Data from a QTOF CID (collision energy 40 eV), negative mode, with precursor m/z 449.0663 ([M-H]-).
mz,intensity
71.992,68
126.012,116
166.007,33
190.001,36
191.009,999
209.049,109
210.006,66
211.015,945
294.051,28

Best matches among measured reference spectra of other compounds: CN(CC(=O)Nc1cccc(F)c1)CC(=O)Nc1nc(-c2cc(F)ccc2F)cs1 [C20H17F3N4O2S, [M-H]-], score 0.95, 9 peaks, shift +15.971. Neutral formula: C20H17ClF2N4O2S. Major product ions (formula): 211.015 C9H5F2N2S-, 209.049 C10H10ClN2O-, 166.007 C8H5ClNO-. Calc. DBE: 13. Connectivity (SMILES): CN(CC(=O)Nc1nc(-c2cc(F)ccc2F)cs1)CC(=O)Nc1ccccc1Cl.
